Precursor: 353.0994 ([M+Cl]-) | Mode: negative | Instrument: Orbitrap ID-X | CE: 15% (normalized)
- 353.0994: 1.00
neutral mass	318.1304
formula	C13H17F3N4O2
precursor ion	C13H17ClF3N4O2-
rdbe	6
